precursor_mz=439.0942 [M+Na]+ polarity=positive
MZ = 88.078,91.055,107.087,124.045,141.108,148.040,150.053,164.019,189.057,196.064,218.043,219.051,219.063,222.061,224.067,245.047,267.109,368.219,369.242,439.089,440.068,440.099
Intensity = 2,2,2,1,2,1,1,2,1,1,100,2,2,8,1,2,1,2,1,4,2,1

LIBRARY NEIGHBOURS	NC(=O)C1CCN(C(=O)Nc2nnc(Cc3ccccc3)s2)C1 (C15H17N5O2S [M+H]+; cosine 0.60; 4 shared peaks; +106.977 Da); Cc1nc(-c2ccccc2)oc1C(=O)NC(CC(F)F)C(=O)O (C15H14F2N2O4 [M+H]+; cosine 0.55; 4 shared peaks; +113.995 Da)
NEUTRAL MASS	416.1042
FORMULA	C20H20N2O6S
PRECURSOR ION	C20H20N2NaO6S+
GROUPS	ester; amide; benzene ring; thiophene
SMILES	CC(=O)Nc1sc2c(c1C(=O)OCC(=O)Nc1ccc3c(c1)OCO3)CCCC2
INSTRUMENT	Bruker timsTOF Pro 2
COLLISION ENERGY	40 eV
CCS	205.5
